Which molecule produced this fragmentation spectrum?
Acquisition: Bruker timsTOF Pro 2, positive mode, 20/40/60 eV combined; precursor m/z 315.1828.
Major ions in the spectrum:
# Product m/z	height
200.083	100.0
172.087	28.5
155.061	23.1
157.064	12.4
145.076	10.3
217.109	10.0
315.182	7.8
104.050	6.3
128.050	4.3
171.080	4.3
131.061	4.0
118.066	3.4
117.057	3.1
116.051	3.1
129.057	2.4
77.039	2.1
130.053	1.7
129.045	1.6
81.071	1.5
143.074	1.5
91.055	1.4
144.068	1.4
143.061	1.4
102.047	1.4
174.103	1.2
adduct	[M+H]+
formula	C17H22N4O2
name	3-[(1-methyl-1H-pyrazol-4-yl)amino]-N-(2-methyloxan-4-yl)benzamide
smiles	CC1CC(NC(=O)c2cccc(Nc3cnn(C)c3)c2)CCO1
